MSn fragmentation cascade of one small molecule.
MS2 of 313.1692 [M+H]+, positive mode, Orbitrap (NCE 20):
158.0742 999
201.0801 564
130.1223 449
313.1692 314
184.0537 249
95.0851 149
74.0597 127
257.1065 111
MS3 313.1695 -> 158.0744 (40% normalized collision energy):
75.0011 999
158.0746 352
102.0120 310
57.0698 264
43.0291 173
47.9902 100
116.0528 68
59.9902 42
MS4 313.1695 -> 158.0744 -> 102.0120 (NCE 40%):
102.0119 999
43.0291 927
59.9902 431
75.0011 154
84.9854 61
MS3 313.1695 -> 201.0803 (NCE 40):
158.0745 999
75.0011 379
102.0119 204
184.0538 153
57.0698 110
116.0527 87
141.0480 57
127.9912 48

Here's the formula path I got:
C14H25N4O2S+ -(C8H13NO2)-> C6H12N3S+ -(C4H8)-> C2H4N3S+
C14H25N4O2S+ -(C7H12O)-> C7H13N4OS+
Candidate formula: C14H24N4O2S
Can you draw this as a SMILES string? CC1(C)CC(NC(=O)Nc2nnc(C(C)(C)C)s2)CCO1
